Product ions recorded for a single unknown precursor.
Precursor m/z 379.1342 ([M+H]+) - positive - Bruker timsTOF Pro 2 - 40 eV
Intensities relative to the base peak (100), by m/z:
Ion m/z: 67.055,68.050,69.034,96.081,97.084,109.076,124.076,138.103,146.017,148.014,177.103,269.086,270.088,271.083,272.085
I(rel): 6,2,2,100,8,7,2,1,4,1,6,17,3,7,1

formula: C18H20ClFN4O2
smiles: C1CC1c1nc(C2(NCC(=O)Nc3ccc(F)cc3Cl)CCCC2)no1
